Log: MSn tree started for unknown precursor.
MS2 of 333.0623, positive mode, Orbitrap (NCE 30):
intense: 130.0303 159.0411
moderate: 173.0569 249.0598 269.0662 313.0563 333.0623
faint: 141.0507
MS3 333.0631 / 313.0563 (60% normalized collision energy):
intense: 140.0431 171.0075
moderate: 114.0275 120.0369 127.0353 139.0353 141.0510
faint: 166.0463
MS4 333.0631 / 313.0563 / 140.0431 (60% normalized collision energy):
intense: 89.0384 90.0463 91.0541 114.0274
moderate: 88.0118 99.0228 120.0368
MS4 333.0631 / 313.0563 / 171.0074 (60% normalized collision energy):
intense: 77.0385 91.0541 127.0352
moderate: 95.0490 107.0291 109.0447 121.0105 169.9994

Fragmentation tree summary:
C12H12F3N4O2S+, minus FH gives C12H11F2N4O2S+, minus C4H5N4O2S gives C8H6F2+
C12H12F3N4O2S+, minus FH gives C12H11F2N4O2S+, minus C4H6N4O2 gives C8H5F2S+
Adduct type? [M+H]+
Deduce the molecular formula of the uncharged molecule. C12H11F3N4O2S
Give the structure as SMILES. COC(=O)Nc1nc(SCc2cccc(C(F)(F)F)c2)n[nH]1
